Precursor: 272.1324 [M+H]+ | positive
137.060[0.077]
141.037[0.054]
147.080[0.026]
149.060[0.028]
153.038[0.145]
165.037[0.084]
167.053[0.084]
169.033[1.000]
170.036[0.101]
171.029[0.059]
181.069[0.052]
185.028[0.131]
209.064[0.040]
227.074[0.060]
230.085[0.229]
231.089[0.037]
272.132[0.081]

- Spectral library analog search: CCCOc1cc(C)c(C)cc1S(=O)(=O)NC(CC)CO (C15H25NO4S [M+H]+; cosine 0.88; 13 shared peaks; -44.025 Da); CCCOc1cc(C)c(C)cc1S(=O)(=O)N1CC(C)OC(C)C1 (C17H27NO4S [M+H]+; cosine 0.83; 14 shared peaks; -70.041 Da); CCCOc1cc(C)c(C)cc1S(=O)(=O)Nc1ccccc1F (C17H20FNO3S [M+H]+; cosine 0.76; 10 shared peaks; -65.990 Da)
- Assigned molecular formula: C13H21NO3S
- Major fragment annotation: 230.085 C10H16NO3S+; 185.028 C8H9O3S+; 169.033 C8H9O2S+; 165.037 C9H9OS+; 153.038 C8H9OS+
- So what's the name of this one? N,N,4,5-tetramethyl-2-propoxybenzene-1-sulfonamide
- Structure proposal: CCCOc1cc(C)c(C)cc1S(=O)(=O)N(C)C
- Instrument: Bruker timsTOF Pro 2
- Which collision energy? 20 eV
- CCS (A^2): 158.9
